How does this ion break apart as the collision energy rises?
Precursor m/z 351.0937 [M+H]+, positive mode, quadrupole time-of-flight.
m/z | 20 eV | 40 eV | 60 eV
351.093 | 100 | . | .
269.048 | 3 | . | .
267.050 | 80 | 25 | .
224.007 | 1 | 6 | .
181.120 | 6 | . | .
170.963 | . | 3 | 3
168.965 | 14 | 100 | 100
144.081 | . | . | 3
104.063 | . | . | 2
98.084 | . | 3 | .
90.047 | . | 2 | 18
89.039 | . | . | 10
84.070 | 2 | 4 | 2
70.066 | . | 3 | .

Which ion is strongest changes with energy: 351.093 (C14H20BrN6+) at the low end, 168.965 (C7H6Br+) at the high end.
Molecular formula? C14H19BrN6. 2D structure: n1nn(C)nc1CN1CCN(Cc2ccc(Br)cc2)CC1. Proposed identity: 1-[(4-bromophenyl)methyl]-4-[(2-methyl-2H-1,2,3,4-tetrazol-5-yl)methyl]piperazine.
